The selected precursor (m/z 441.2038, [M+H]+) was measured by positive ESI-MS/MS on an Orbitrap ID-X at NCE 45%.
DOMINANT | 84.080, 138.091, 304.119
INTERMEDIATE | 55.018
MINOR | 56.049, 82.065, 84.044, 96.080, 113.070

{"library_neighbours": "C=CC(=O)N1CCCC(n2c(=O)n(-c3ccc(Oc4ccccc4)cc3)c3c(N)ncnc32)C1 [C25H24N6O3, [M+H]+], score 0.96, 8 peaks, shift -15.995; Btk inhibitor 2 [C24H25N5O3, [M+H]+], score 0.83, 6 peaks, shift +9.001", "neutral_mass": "440.1961", "candidate_formulas": "C27H27F3O2 (+0.5 ppm), C25H24N6O2 (+1.0 ppm), C24H28N2O6 (+4.1 ppm), C19H35Cl2FN4S (+4.9 ppm); 83 CHNOPSFCl formulas within 5 ppm", "formula": "C25H24N6O2", "diagnostic_ions": "84.080 = tetrahydropyridinium (piperidine type)", "class": "Benzenoids > Benzene and substituted derivatives > Diphenylethers", "smiles": "c1(-c2ccc(Oc3ccccc3)cc2)nn(C2CCCN(C(=O)C=C)C2)c2ncnc(N)c12", "name": "Ibrutinib"}
